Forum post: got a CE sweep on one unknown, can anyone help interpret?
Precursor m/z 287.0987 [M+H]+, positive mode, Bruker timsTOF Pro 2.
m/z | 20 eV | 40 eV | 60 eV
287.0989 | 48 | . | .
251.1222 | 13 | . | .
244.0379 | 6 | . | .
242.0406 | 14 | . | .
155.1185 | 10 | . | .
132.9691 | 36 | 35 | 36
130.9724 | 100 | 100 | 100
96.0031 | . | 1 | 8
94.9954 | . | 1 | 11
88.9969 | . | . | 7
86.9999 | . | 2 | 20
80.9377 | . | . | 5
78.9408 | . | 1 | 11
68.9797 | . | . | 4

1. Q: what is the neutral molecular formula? C13H19ClN2OS
2. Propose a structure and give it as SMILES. CCNC(=O)C1CCN(Cc2ccc(Cl)s2)CC1
